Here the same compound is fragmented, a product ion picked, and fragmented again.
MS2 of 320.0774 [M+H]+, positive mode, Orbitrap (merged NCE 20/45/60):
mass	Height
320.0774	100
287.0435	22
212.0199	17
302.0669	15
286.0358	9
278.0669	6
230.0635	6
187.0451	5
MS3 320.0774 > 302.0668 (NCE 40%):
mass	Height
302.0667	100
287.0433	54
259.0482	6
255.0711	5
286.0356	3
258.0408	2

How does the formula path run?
C16H18NO2S2+ -(H2O)-> C16H16NOS2+
- Molecular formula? C16H17NO2S2
- Structure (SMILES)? COc1ccc(-n2c(C)cc(SC)c(C(C)=O)c2=S)cc1
